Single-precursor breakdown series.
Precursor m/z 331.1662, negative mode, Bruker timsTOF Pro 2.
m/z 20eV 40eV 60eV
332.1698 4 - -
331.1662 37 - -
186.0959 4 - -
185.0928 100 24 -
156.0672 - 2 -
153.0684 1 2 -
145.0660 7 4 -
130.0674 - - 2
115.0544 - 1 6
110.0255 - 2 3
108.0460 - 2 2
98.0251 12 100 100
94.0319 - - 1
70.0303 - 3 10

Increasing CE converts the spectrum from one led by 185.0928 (C8H13N2O3-) to one led by 98.0251 (C4H4NO2-).
{"adduct": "[M-H]-", "formula": "C18H24N2O4", "smiles": "COCCN1CC(C(=O)NC2(CO)Cc3ccccc3C2)CC1=O"}
